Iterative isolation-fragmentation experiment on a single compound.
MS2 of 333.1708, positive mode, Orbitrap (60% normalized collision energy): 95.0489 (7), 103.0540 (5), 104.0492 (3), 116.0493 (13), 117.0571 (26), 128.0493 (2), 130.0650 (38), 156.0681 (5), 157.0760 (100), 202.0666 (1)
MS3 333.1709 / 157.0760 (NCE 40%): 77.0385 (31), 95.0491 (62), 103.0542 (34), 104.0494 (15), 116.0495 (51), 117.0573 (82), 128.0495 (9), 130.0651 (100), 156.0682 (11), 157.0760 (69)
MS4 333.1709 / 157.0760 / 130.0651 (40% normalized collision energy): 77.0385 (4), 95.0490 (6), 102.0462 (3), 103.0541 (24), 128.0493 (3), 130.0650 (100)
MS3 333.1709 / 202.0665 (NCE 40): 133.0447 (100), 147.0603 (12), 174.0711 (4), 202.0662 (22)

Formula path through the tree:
C20H21N4O+, minus C10H12N2O gives C10H9N2+, minus CHN gives C9H8N+
1. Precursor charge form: [M+H]+
2. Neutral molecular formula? C20H20N4O
3. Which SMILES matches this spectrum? O=C1CCCc2cc(NCc3ccn(-c4ccccc4)n3)ccc2N1
